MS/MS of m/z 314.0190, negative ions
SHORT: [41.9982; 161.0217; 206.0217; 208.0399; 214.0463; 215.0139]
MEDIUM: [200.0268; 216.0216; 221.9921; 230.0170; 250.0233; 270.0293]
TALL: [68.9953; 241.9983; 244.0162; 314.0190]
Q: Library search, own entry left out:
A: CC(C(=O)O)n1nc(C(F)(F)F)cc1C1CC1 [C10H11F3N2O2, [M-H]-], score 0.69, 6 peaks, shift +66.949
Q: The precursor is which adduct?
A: [M-H]-
Q: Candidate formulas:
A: C11H14N3O2PS2 (-0.7 ppm), C9H12ClF2N3O3S (+2.2 ppm), C14H9ClF3NO2 (-3.5 ppm), C9H15ClFN3O2S2 (-4.9 ppm); 44 CHNOPSFCl formulas within 5 ppm
Q: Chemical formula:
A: C14H9ClF3NO2
Q: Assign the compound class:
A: Organoheterocyclic compounds > Benzoxazines
Q: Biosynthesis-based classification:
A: Alkaloids / Tryptophan alkaloids
Q: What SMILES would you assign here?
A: O=C1Nc2ccc(Cl)cc2C(C#CC2CC2)(C(F)(F)F)O1
Q: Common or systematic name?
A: efavirenz
Q: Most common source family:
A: Trichocomaceae
Q: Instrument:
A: Orbitrap ID-X, MSn scans merged into one pseudo-MS2
Q: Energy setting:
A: merged NCE 20/30/40/60
